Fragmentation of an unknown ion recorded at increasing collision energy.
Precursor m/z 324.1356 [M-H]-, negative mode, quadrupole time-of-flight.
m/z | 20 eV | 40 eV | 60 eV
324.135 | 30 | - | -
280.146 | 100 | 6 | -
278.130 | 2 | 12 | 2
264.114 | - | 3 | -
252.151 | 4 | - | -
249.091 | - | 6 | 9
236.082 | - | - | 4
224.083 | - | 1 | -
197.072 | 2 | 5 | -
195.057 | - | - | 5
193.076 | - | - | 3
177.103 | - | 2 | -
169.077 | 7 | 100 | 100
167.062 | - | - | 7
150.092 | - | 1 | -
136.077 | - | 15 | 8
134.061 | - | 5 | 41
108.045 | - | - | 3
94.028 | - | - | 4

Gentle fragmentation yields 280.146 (C17H18N3O-) as the main ion, while stronger fragmentation makes 169.077 (C11H9N2-) the main ion.
fragments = 280.146 C17H18N3O-; 278.130 C17H16N3O-; 169.077 C11H9N2-
formula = C18H19N3O3
smiles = Cc1nc(-c2ccccc2)ncc1C(=O)N1CCCCC1C(=O)O
